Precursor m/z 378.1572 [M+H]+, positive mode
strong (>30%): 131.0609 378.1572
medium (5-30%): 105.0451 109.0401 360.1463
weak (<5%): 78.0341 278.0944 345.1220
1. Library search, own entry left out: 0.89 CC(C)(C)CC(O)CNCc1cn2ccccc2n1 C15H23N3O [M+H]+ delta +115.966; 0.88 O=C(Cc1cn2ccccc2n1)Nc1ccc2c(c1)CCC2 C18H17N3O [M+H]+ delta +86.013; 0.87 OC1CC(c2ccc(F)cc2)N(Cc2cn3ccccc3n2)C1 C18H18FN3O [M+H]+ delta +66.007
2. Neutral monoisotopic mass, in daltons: 377.1488
3. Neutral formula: C20H19N5O3
4. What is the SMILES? COc1ccc(NC(=O)c2cnn(C)c2)cc1OCc1cn2ccccc2n1
5. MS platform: Bruker timsTOF Pro 2
6. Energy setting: 20/40/60 eV combined
7. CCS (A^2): 190.2
